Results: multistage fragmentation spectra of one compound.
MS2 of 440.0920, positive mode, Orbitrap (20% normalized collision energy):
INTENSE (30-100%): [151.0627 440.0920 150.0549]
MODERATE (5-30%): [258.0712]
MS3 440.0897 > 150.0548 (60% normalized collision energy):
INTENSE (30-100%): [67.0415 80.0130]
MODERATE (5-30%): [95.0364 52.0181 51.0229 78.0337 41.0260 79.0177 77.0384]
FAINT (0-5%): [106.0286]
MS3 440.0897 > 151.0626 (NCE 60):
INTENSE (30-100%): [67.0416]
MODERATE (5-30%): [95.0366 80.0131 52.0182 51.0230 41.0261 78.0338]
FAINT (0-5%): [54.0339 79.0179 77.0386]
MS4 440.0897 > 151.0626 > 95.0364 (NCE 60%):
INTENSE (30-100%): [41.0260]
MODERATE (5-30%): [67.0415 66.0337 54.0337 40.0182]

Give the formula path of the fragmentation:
C21H18N3O6S+ -(C13H10N2O4S)-> C8H8NO2+
C21H18N3O6S+ -(C13H9N2O4S)-> C8H9NO2+ -(C3H4O)-> C5H5NO+
Ion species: [M+H]+. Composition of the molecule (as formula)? C21H17N3O6S. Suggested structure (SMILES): CN1C(=O)c2cc(S(=O)(=O)Nc3ccc4c(c3)OCCO4)ccc2Oc2cccnc21.
